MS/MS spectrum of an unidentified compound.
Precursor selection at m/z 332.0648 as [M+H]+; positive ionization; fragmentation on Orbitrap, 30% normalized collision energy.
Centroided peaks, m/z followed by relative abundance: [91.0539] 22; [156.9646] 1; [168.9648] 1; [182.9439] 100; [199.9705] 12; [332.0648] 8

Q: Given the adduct [M+H]+, what is the neutral mass? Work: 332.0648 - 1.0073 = 331.0575 Da.
The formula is C17H18BrNO (+1.0 ppm, RDBE 9).
Consistent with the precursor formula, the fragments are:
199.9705 C7H7BrNO+, loss of C10H12
182.9439 C7H4BrO+, loss of C10H15N
91.0539 C7H7+, loss of C10H12BrNO; benzyl/tropylium
The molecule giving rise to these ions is O=C(NCCCCc1ccccc1)c1cccc(Br)c1 (C17H18BrNO).
